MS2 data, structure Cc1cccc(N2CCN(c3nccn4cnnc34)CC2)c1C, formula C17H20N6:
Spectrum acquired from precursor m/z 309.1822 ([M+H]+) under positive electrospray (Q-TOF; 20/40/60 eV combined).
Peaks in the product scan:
[162.0784,100] | [309.1833,37] | [133.0889,21] | [132.0813,18] | [135.0669,15] | [148.1127,14] | [188.0938,10] | [121.0516,7] | [118.0653,6] | [108.0562,4] | [174.1283,4] | [105.0706,4]
